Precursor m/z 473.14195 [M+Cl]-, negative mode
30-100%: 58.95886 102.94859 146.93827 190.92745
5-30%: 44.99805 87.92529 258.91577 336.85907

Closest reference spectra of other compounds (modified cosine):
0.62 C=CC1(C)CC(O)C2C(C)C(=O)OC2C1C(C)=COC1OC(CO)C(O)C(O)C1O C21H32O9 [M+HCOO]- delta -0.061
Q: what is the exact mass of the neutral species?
438.1726
Formulas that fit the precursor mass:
C23H26N4O3S (0.0 ppm), C12H29ClF2N8O3S (-3.3 ppm), C17H31ClN4O5S (+5.0 ppm); 99 CHNOPSFCl formulas within 5 ppm
Provide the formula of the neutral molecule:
C23H26N4O3S
Compound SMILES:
CCn1c(C(=O)NCCc2c[nH]c3ccccc23)cc2cc(S(=O)(=O)N(C)C)ccc21
Any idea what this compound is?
5-(DIMETHYLSULFAMOYL)-1-ETHYL-N-[2-(1H-INDOL-3-YL)ETHYL]-1H-INDOLE-2-CARBOXAMIDE
Instrument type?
Orbitrap ID-X, MSn scans merged into one pseudo-MS2
Which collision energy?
merged NCE 15/20/40/60
